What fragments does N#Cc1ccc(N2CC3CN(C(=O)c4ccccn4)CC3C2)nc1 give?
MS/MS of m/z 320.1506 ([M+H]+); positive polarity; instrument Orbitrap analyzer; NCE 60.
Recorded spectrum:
[44.0493] 5.3 C2H6N+
[78.0335] 10.4 C5H4N+
[96.0441] 100.0 C5H6NO+
[108.0441] 12.3 C6H6NO+
[124.0390] 12.5
[146.0711] 2.7 C8H8N3+
